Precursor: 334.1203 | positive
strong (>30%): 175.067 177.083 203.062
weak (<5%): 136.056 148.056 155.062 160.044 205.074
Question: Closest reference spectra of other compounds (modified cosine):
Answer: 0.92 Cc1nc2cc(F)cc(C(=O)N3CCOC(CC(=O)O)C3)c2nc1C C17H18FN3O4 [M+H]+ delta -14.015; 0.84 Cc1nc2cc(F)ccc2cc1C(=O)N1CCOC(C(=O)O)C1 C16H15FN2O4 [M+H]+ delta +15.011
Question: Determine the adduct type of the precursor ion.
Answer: [M+H]+
Question: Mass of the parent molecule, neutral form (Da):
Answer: 333.1125
Question: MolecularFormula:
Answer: C16H16FN3O4
Question: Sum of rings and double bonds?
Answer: 10
Question: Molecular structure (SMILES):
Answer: Cc1nc2cc(F)cc(C(=O)N3CCOC(C(=O)O)C3)c2nc1C
Question: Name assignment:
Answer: 4-(7-fluoro-2,3-dimethylquinoxaline-5-carbonyl)morpholine-2-carboxylic acid
Question: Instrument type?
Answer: Bruker timsTOF Pro 2
Question: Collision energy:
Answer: 40 eV
Question: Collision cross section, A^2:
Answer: 169.5
